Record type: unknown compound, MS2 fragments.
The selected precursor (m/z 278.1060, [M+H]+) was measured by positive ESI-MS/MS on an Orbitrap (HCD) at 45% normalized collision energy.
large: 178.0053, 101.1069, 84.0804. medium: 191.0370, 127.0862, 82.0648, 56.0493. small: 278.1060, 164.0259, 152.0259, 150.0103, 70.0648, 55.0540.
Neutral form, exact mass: 277.0982
Which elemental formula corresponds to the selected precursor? C14H17ClN3O+
What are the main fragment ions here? 178.0053 C9H5ClNO+; 127.0862 C6H11N2O+; 101.1069 C5H13N2+; 84.0804 C5H10N+; 82.0648 C5H8N+
Write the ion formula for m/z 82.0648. C5H8N+
The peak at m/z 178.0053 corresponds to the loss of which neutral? C5H12N2
Diagnostic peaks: 70.0648 = pyrrolinium (proline/pyrrolidine immonium)
Deduce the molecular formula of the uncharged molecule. C14H16ClN3O
DBE: 8
Groups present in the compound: amide; secondary amine; benzene ring; indole; pyrrolidine; aryl chloride
2D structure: C1CNCC1CNC(=O)c1cc2cc(Cl)ccc2[nH]1
Identity: 5-Chloro-N-(pyrrolidin-3-ylmethyl)-1H-indole-2-carboxamide
